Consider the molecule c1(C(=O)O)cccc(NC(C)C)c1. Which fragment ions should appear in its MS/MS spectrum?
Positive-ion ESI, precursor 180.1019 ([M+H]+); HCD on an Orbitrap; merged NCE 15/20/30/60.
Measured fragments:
S (30-100%): 138.055. M (5-30%): 180.102	152.071	95.049	94.065	92.049	77.038	65.038. W (0-5%): 93.057	43.054	41.038.
